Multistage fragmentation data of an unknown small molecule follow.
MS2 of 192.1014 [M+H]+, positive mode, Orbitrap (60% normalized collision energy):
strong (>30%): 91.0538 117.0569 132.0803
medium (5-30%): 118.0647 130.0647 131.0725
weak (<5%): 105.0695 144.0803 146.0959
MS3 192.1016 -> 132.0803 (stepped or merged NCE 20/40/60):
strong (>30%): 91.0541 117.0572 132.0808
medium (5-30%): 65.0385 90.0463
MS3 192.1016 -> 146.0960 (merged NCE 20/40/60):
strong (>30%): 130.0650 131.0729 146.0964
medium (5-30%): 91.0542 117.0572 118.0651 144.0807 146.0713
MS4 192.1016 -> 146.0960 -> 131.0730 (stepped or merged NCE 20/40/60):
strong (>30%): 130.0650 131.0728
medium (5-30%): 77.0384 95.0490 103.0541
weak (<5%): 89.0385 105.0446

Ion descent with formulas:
C11H14NO2+ -(C2H4O2)-> C9H10N+
C11H14NO2+ -(CH2O2)-> C10H12N+ -(CH3)-> C9H9N+
FORMULA	C11H13NO2
SMILES	CN1CC(CC(=O)O)c2ccccc21
